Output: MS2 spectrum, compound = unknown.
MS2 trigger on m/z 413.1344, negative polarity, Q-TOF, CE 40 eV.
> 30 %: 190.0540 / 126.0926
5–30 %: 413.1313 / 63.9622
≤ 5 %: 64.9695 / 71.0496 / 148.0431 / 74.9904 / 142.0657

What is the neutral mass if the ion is [M-H]-? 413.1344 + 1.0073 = 414.1417 Da.
183 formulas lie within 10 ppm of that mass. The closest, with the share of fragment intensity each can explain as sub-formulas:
C22H23FN2O3S +0.8 ppm, 100%
C13H26N4O9S -0.9 ppm, 100%
C12H21F3N8O3S +1.8 ppm, 100%
Coverage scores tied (C22H23FN2O3S, C13H26N4O9S); formula set to C22H23FN2O3S (+0.8 ppm, RDBE 12).
Interpretation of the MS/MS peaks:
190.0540 C7H12NO3S-, loss of C15H10FN
126.0926 C7H12NO-, loss of C15H10FNO2S
64.9695 HO2S-, loss of C22H21FN2O
63.9622 O2S-, loss of C22H22FN2O
Pretty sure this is O=C(CCc1c(-c2ccc(F)cc2)[nH]c2ccccc12)NC1CCS(=O)(=O)CC1 - formula checks out as C22H23FN2O3S.
